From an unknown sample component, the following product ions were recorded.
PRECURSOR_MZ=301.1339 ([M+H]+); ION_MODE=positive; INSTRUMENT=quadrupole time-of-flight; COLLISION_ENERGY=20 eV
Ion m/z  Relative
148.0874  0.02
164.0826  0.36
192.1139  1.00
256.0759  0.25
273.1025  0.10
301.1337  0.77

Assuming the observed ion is [M+H]+, M is 301.1339 - 1.0073 = 300.1266 Da.
Formula: C12H20N4O3S, +3.4 ppm, RDBE 5 (one of 37 candidates at 10 ppm).
The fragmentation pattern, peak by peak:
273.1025 C10H17N4O3S+, loss of ethylene (C2H4)
256.0759 C10H14N3O3S+, loss of dimethylamine or ethylamine (C2H7N)
192.1139 C10H14N3O+, loss of C2H7NO2S
164.0826 C8H10N3O+, loss of C4H11NO2S
We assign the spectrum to 1-(3-ethoxypyrazin-2-yl)-N-ethylpyrrolidine-3-sulfonamide, formula C12H20N4O3S, SMILES CCNS(=O)(=O)C1CCN(c2nccnc2OCC)C1.
